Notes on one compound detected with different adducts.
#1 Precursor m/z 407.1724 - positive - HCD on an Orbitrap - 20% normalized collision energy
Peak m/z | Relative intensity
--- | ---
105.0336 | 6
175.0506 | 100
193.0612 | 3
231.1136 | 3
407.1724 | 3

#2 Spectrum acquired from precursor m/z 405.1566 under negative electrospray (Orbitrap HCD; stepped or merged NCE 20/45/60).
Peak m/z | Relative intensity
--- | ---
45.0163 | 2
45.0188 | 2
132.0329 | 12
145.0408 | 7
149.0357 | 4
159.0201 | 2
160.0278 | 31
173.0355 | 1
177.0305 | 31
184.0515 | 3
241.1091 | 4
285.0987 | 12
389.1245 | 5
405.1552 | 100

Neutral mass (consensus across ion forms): 406.1651 from 407.1724 as [M+H]+, 406.1639 from 405.1566 as [M-H]-
Formula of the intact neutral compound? C22H22N4O4. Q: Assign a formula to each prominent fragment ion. from the [M-H]- precursor, 389.1245 C21H17N4O4-, 285.0987 C14H13N4O3-, 160.0278 C8H4N2O2-, 145.0408 C8H5N2O-, 132.0329 C7H4N2O-. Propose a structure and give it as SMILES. COc1ccnc2[nH]cc(C(=O)C(=O)N3CCN(C(=O)c4ccccc4)CC3C)c12.
